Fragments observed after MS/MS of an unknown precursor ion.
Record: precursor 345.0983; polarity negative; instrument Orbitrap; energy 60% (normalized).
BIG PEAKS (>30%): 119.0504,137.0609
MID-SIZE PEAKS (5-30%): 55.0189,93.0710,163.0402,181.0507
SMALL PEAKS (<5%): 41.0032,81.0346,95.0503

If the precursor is [M-H]-, then M = 345.0983 + 1.0073 = 346.1056 Da.
Tolerance 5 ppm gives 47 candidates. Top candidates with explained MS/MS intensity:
C18H18O7 +0.9 ppm, 100%
C11H18N6O5S -1.0 ppm, 100%
C16H20F2O4S +1.6 ppm, 100%
C15H19FO8 -2.4 ppm, 100%
Result: C18H18O7 (+0.9 ppm, RDBE 10). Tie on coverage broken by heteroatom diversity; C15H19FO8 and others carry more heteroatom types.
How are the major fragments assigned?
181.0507 C9H9O4-, loss of C9H8O3
163.0402 C9H7O3-, loss of C9H10O4
137.0609 C8H9O2-, loss of C10H8O5
119.0504 C8H7O-, loss of C10H10O6
93.0710 C7H9-, loss of C11H8O7
Structural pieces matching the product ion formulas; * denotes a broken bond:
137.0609 *c1cc(C)c(O)c(C)c1O
Spectrum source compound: Cc1cc(C(=O)Oc2c(C)cc(C(=O)O)c(O)c2C)c(O)c(C)c1O, C18H18O7.
Compound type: Phenylpropanoids and polyketides / Depsides and depsidones
